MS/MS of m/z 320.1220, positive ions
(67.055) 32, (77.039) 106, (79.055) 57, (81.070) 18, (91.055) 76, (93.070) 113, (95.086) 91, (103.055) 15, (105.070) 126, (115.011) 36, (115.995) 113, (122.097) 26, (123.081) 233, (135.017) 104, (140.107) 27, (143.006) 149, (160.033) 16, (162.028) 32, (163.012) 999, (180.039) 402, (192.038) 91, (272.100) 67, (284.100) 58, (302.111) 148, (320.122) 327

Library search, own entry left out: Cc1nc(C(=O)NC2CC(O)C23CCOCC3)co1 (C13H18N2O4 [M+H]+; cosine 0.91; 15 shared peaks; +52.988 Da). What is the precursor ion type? [M+H]+. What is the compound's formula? C13H16F3N3O3. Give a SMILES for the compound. n1c[nH]c(C(F)(F)F)c1C(=O)NC1CC(O)C12CCOCC2. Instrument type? Bruker timsTOF Pro 2. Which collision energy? stepped 20/40/60 eV. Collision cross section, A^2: 164.3.
